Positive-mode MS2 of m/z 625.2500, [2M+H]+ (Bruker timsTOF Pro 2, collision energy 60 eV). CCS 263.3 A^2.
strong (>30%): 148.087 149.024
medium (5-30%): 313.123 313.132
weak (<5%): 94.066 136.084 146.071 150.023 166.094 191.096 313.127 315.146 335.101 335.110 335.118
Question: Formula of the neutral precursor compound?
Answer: C16H16N4O3
Question: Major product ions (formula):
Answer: 149.024 C8H5O3+; 148.087 C8H10N3+
Question: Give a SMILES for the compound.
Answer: Nc1ccc(C2CCCN2C(=O)c2ccc3c(c2)OCO3)nn1
